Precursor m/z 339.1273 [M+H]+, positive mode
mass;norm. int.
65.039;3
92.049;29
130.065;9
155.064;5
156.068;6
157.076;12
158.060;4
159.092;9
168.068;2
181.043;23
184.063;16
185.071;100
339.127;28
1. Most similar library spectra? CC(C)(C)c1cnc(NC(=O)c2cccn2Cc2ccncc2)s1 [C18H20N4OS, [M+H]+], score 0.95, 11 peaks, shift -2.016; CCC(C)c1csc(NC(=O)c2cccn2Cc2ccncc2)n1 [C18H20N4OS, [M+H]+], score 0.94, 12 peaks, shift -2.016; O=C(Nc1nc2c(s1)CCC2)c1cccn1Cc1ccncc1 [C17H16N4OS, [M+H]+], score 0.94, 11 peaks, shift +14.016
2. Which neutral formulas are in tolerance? C18H18N4OS (-0.3 ppm), C16H20FN2O3P (+1.4 ppm), C12H21Cl2FN6 (+3.4 ppm), C7H21ClF2N8OS (-4.6 ppm), C16H25Cl2FO2 (-4.6 ppm); 35 CHNOPSFCl formulas within 5 ppm
3. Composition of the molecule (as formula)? C18H18N4OS
4. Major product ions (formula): 185.071 C11H9N2O+; 184.063 C11H8N2O+; 181.043 C8H9N2OS+; 157.076 C10H9N2+; 92.049 C6H6N+
5. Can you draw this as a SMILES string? O=C(Nc1nc2c(s1)CCCC2)c1cccn1Cc1ccncc1
6. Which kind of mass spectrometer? Orbitrap ID-X
7. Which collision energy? NCE 20/30/60 merged
